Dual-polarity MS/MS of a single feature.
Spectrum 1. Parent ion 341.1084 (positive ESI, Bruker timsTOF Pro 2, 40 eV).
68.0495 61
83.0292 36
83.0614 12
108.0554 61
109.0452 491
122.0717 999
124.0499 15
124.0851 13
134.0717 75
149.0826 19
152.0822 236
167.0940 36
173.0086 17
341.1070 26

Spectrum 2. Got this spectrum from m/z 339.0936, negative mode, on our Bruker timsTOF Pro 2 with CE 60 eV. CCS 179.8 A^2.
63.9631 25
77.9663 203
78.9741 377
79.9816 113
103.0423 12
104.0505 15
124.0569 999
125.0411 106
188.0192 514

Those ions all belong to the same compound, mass 340.1011 from 341.1084 as [M+H]+; 340.1009 from 339.0936 as [M-H]-.
Composition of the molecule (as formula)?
C14H17FN4O3S
What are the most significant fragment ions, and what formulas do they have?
from the [M+H]+ precursor, 152.0822 C7H10N3O+; 134.0717 C7H8N3+; 122.0717 C6H8N3+; 109.0452 C7H6F+; 108.0554 C5H6N3+
SMILES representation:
Cc1c(F)cccc1S(=O)(=O)NCc1nnc(C2CCOC2)[nH]1
Chemical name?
3-fluoro-2-methyl-N-{[5-(oxolan-3-yl)-4H-1,2,4-triazol-3-yl]methyl}benzene-1-sulfonamide
